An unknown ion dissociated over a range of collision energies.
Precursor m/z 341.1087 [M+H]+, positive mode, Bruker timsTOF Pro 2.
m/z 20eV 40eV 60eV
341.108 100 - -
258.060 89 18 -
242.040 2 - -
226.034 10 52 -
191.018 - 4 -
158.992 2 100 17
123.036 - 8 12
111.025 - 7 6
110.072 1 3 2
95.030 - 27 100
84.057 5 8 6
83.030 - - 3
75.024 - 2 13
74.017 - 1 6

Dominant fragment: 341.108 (C14H18FN4O3S+) at low energy, 95.030 (C6H4F+) at high energy.
FRAGMENTS: 258.060 C11H13FNO3S+, 226.034 C10H9FNO2S+, 158.992 C6H4FO2S+, 95.030 C6H4F+
FORMULA: C14H17FN4O3S
SMILES: COC1CC(c2nncn2C)N(S(=O)(=O)c2ccccc2F)C1
